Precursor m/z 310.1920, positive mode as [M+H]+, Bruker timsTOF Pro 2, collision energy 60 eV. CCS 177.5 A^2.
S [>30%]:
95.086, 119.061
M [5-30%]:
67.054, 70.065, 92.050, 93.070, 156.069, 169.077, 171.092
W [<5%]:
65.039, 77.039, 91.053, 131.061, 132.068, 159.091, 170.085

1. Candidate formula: C19H23N3O
2. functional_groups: amide; benzene ring; pyrrolidine; imidazole
3. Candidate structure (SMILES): O=C(C1CC2CCC1C2)N1CCCC1c1nc2ccccc2[nH]1
